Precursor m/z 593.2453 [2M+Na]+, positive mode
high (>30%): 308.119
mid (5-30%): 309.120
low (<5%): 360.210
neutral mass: 285.1277
formula: C16H16FN3O
instrument: Bruker timsTOF Pro 2
collision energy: 20 eV
ccs: 243.0
